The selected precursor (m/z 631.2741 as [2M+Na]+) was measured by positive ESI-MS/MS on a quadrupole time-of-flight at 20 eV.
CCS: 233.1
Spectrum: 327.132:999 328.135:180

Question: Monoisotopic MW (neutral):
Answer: 304.1423
Question: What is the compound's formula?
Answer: C16H20N2O4
Question: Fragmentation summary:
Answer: 327.132 C16H20N2NaO4+
